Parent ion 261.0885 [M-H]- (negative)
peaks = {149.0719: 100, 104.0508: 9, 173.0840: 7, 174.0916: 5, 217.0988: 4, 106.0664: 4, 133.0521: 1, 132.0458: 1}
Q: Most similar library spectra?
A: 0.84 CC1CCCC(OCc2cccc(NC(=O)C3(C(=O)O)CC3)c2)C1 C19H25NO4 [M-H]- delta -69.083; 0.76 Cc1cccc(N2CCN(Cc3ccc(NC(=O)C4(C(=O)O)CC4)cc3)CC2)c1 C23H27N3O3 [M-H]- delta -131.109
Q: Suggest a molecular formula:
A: C13H14N2O4
Q: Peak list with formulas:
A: 217.0988 C12H13N2O2-, 174.0916 C11H12NO-, 149.0719 C8H9N2O-, 106.0664 C7H8N-, 104.0508 C7H6N-
Q: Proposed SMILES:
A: NC(=O)Cc1ccc(NC(=O)C2(C(=O)O)CC2)cc1
Q: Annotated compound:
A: 1-{[4-(carbamoylmethyl)phenyl]carbamoyl}cyclopropane-1-carboxylic acid
Q: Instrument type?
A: Bruker timsTOF Pro 2
Q: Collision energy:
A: 40 eV
Q: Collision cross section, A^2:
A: 165.7
